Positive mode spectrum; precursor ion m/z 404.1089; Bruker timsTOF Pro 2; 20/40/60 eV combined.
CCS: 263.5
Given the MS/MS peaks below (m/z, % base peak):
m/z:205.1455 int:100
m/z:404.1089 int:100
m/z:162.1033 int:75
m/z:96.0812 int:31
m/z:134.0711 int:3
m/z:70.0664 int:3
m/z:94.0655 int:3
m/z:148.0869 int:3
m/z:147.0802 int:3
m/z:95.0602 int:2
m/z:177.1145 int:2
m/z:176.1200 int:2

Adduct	[M+H]+
Neutral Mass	403.1008
Precursor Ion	C18H23BrN5O+
Fragments	205.1455 C11H17N4+; 162.1033 C9H12N3+; 134.0711 C7H8N3+; 96.0812 C6H10N+
Formula	C18H22BrN5O
Rdbe	10
Groups	amide, tertiary amine, benzene ring, piperidine, aryl bromide
Smiles	C1CC1c1nc(C2CCN(CC(=O)Nc3ccc(Br)cc3)CC2)n[nH]1
